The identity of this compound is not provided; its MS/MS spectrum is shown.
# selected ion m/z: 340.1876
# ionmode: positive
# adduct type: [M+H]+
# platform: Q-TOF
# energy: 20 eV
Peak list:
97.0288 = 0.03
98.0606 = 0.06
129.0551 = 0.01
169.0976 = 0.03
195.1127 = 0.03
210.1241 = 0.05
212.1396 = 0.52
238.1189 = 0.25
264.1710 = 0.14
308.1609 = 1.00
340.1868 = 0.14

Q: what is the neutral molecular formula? C16H25N3O5. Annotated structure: CCC(C(=O)OC)C(=O)N1CCN(C(=O)C(=O)N2CCCC2)CC1.
